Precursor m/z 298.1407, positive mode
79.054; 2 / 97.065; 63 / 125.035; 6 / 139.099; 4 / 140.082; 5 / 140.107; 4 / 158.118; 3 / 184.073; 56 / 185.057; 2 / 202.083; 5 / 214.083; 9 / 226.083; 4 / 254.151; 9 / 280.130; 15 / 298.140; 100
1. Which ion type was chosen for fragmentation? [M+H]+
2. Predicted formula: C13H19N3O5
3. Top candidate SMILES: Cc1nn(CC(=O)N2CCOC(C3CCCO3)C2)c(=O)o1
4. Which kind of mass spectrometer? Bruker timsTOF Pro 2
5. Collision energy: 20 eV
6. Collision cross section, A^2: 163.3
